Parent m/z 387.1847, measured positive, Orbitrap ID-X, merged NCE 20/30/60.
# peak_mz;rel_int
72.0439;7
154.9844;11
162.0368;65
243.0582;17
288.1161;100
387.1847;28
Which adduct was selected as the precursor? [M+H]+. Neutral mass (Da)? 386.1776. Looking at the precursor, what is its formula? C20H27N4O2S+. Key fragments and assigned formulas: 72.0439 C3H6NO+. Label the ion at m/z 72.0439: C3H6NO+. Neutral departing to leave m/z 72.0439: C17H21N3OS. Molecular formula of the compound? C20H26N4O2S. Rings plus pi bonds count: 10. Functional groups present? amide; methoxy; benzene ring; imidazole; thiazole. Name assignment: 5-[(3-METHOXYPROPYL)AMINO]-N,N,3-TRIMETHYL-6-(3-METHYLPHENYL)IMIDAZO[2,1-B][1,3]THIAZOLE-2-CARBOXAMIDE. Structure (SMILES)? COCCCNc1c(-c2cccc(C)c2)nc2sc(C(=O)N(C)C)c(C)n12.
